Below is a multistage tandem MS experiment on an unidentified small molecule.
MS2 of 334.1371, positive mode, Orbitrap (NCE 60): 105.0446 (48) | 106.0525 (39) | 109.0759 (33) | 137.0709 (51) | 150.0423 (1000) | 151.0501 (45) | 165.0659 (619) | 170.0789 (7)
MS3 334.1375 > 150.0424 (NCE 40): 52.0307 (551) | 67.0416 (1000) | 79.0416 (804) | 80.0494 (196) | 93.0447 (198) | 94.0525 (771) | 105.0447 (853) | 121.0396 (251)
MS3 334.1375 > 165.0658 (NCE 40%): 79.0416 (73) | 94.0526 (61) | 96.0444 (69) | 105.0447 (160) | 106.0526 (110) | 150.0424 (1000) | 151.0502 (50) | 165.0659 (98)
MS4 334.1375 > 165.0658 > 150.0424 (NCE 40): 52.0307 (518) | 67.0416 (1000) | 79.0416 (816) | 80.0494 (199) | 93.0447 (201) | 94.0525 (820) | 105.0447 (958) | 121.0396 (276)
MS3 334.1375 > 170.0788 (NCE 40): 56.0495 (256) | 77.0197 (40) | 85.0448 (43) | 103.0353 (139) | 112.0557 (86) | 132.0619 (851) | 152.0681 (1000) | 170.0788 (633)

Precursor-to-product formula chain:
C14H19F3N3O3+ -(C7H13F3NO)-> C7H6N2O2+
C14H19F3N3O3+ -(C6H10F3NO)-> C8H9N2O2+ -(CH3)-> C7H6N2O2+
C14H19F3N3O3+ -(C8H8N2O2)-> C6H11F3NO+
Ionized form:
[M+H]+
Formula:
C14H18F3N3O3
Top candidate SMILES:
COc1ncc(C)cc1NC(=O)N1CCC(O)(C(F)(F)F)CC1
